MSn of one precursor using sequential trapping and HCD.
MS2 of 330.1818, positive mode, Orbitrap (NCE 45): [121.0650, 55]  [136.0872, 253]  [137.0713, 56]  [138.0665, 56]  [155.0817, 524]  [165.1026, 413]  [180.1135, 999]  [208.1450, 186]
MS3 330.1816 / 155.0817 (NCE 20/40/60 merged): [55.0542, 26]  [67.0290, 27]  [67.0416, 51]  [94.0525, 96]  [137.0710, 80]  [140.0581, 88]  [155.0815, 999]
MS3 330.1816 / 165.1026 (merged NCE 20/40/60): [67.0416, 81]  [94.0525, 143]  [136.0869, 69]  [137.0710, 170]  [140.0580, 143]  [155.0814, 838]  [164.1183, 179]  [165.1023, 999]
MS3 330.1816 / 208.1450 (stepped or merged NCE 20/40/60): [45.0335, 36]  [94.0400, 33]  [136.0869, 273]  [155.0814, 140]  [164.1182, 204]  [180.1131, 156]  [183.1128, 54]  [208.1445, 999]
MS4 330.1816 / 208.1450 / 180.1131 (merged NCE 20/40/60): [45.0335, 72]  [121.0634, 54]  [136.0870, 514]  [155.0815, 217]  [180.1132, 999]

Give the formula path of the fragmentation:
C18H24N3O3+, minus C9H11NO2 gives C9H13N2O+
C18H24N3O3+, minus C7H6O2 gives C11H18N3O+, minus C2H4 gives C9H14N3O+
1. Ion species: [M+H]+
2. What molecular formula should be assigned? C18H23N3O3
3. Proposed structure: CCn1nc(C(C)C)cc1C(=O)N1CCOc2cc(O)ccc2C1
